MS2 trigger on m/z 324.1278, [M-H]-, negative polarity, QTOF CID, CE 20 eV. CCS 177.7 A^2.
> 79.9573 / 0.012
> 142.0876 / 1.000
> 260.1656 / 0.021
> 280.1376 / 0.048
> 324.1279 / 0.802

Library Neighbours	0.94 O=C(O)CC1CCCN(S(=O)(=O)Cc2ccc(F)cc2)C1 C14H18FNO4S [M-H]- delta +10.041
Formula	C16H23NO4S
Fragments	280.1376 C15H22NO2S-; 142.0876 C7H12NO2-
Smiles	CCc1ccc(CS(=O)(=O)N2CCCC(CC(=O)O)C2)cc1
